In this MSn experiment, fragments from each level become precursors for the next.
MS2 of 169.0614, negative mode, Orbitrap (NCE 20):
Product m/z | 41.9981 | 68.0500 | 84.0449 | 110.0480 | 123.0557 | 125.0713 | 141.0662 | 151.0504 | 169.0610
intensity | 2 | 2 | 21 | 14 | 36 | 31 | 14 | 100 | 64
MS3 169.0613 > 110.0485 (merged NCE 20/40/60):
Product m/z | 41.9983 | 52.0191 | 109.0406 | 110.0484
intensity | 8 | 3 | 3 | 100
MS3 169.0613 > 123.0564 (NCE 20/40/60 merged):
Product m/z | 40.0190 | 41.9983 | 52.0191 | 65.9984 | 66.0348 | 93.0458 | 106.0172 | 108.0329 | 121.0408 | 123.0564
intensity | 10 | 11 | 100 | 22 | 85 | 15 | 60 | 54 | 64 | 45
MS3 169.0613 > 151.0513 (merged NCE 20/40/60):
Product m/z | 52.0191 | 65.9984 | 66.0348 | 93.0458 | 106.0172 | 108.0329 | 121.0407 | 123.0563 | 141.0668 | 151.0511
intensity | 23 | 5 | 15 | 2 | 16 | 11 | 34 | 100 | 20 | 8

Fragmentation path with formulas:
C7H9N2O3- -(C2H3O2)-> C5H6N2O-
C7H9N2O3- -(CH2O2)-> C6H7N2O-
C7H9N2O3- -(H2O)-> C7H7N2O2-
adduct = [M-H]-
formula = C7H10N2O3
name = 2-(1,3-dimethyl-5-oxo-4,5-dihydro-1H-pyrazol-4-yl)acetic acid
smiles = CC1=NN(C)C(=O)C1CC(=O)O
